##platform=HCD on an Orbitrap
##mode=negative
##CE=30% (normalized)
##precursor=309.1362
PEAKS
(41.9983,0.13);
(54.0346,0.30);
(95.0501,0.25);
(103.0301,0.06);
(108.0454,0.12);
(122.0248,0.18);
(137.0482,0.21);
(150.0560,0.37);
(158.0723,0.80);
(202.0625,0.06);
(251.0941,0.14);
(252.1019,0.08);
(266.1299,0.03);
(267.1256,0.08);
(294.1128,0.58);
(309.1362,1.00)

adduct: [M-H]-
candidate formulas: C10H18N10S (-0.6 ppm), C17H18N4O2 (+1.6 ppm), C14H19FN4O3 (-2.1 ppm), C12H19ClN8 (+4.4 ppm); 17 CHNOPSFCl formulas within 5 ppm
formula: C17H18N4O2
diagnostic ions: 41.9983 = cyanate
groups: amide, pyridine, furan, pyrazole
smiles: Cc1cc(C(=O)NCc2cc(-c3ccncc3)nn2C)c(C)o1
